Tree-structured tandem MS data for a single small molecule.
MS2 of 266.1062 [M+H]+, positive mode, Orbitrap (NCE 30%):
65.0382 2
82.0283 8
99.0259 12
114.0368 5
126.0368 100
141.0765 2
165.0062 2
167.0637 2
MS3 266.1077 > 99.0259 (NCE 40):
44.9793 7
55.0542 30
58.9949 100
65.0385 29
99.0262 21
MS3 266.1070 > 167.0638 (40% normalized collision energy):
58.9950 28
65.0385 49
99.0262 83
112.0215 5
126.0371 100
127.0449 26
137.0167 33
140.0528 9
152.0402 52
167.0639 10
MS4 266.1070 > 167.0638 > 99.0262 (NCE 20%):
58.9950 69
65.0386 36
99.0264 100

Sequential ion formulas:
C11H16N5OS+ -(C3H5N3O)-> C8H11N2S+
Q: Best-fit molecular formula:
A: C11H15N5OS
Q: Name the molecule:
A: N-[(5-ethyl-1,3-thiazol-2-yl)methyl]-N,1-dimethyl-1H-1,2,3-triazole-5-carboxamide
Q: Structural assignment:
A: CCc1cnc(CN(C)C(=O)c2cnnn2C)s1
